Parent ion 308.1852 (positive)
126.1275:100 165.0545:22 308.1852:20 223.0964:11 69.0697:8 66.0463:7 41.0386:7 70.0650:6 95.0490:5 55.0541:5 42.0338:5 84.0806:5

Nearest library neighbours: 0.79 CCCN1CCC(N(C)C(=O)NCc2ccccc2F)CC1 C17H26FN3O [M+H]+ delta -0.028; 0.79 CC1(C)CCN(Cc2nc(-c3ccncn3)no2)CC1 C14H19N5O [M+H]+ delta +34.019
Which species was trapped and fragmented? [M+H]+
Which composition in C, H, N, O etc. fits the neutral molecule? C17H25NO4
Suggested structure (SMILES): COc1ccc(C(=O)OC(C)CN2CCCCC2)cc1OC
Identified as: 1-methyl-2-(1-piperidinyl)ethyl 3,4-dimethoxybenzoate
MS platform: Orbitrap ID-X, MSn scans merged into one pseudo-MS2
Collision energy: merged NCE 20/30/40/60
